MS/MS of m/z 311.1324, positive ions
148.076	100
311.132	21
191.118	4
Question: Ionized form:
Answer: [M+H]+
Question: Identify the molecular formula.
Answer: C14H16F2N4O2
Question: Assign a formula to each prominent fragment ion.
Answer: 191.118 C11H15N2O+; 148.076 C9H10NO+
Question: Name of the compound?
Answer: N-{1-[5-(difluoromethyl)-1,2,4-oxadiazol-3-yl]ethyl}-4-(dimethylamino)benzamide
Question: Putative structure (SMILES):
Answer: CC(NC(=O)c1ccc(N(C)C)cc1)c1noc(C(F)F)n1
Question: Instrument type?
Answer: Bruker timsTOF Pro 2
Question: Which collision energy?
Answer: 20 eV
Question: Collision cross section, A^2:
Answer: 171.5
